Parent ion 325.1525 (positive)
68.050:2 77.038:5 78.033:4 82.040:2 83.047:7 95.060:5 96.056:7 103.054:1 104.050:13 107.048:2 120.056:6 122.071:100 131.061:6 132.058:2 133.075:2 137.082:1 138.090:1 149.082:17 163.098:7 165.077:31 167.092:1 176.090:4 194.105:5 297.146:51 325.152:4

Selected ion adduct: [M+H]+
Suggest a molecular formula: C15H16N8O
Identify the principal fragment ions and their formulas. 165.077 C7H9N4O+; 149.082 C7H9N4+; 122.071 C6H8N3+
What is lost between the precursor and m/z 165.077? C8H8N4
Resolved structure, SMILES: n1nn(CC(=O)NC2CCc3ncnn3C2)nc1-c1ccccc1
MS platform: Bruker timsTOF Pro 2
Energy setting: stepped 20/40/60 eV
CCS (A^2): 168.5
